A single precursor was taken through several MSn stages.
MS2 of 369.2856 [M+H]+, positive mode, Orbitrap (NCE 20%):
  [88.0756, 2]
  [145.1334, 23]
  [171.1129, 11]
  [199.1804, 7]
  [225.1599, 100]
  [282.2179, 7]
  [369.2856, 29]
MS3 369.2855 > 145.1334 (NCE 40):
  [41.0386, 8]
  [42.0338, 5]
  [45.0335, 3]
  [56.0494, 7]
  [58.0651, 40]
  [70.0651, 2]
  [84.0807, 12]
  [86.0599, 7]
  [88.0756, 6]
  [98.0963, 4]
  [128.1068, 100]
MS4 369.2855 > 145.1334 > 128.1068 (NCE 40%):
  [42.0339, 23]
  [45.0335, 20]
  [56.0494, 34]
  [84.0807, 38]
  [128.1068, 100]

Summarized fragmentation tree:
C19H37N4O3+ -(C12H20N2O2)-> C7H17N2O+ -(H3N)-> C7H14NO+
{"formula": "C19H36N4O3", "smiles": "CC(CNC(=O)NCC1(N2CCOCC2)CCCCC1)N1CCOCC1"}
